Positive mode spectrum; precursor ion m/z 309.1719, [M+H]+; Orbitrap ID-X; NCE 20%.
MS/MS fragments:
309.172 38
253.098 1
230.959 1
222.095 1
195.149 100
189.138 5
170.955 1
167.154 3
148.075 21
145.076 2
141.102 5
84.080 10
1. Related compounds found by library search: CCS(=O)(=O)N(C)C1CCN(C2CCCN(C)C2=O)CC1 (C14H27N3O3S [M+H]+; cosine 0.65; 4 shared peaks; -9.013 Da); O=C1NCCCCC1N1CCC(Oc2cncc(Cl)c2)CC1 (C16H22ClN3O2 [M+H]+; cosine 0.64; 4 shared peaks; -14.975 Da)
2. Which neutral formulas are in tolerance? C15H21FN4O2 (-0.7 ppm), C16H25N2O2P (-2.4 ppm), C18H20N4O (+3.0 ppm), C8H21FN10S (-3.0 ppm), C18H28S2 (+4.5 ppm); 13 CHNOPSFCl formulas within 5 ppm
3. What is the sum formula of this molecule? C15H21FN4O2
4. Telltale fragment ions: 84.080 = tetrahydropyridinium (piperidine type)
5. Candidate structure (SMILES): O=C1NCCCCC1N1CCC(Oc2ncc(F)cn2)CC1
